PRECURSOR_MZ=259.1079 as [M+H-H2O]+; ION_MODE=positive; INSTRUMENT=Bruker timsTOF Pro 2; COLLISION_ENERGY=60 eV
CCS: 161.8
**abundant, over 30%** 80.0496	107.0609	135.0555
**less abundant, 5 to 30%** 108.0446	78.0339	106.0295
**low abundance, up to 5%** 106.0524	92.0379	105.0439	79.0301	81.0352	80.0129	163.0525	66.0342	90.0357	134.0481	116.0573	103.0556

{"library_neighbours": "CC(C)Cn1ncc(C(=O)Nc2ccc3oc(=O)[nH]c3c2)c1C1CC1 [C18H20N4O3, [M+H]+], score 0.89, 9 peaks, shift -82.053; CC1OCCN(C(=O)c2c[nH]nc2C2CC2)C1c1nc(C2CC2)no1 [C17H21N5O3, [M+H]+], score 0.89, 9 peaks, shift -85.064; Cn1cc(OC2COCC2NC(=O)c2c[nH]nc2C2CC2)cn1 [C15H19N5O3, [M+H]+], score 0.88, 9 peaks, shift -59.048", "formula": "C14H16N2O4", "fragments": "135.0555 C7H7N2O+; 107.0609 C6H7N2+; 80.0496 C5H6N+", "smiles": "C=CC(C)(O)CC(=O)Nc1ccc2c(c1)OCC(=O)N2"}
